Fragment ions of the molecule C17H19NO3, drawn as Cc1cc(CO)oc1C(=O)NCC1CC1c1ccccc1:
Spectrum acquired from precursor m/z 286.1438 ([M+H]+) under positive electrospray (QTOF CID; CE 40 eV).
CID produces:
> 30 %: [91.0547 [C7H7+] / 139.0394 [C7H7O3+]]
5–30 %: [83.0496 [C5H7O+] / 116.0627 [C9H8+] / 129.0701 [C10H9+] / 131.0856 [C10H11+]]
≤ 5 %: [115.0551 [C9H7+]]
